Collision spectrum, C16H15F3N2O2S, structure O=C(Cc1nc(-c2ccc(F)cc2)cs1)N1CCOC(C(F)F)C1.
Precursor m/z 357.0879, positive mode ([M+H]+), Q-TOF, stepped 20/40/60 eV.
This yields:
138.0736=164
152.0100=641
192.0289=489
220.0238=133
357.0891=1000
